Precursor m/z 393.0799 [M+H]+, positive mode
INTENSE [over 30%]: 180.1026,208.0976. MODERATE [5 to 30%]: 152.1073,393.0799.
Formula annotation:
C18H21BrN2O3
RDBE:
9
Substructures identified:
amide, imide, benzene ring, aryl bromide
Q: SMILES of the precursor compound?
Cc1ccc(NC(=O)CN2C(=O)CC3(CCCCC3)C2=O)cc1Br
MS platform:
Bruker timsTOF Pro 2
Collision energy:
20 eV
Collision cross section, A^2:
187.2
